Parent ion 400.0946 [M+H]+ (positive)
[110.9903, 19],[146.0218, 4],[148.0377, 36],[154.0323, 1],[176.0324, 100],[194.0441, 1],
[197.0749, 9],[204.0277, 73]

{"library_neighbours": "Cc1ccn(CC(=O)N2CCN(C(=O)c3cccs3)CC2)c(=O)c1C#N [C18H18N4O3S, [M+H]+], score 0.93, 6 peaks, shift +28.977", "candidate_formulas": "C17H16F3N3O3S (+2.2 ppm), C15H13F4N7S (-4.0 ppm), C25H18ClNS (+6.2 ppm); 189 CHNOPSFCl formulas within 10 ppm", "formula": "C17H16F3N3O3S", "fragments": "176.0324 C7H5F3NO+, 148.0377 C6H5F3N+, 110.9903 C5H3OS+", "smiles": "O=C(Cn1cc(C(F)(F)F)ccc1=O)N1CCN(C(=O)c2cccs2)CC1", "instrument": "Bruker timsTOF Pro 2", "collision_energy": "40 eV", "ccs": "179.2"}
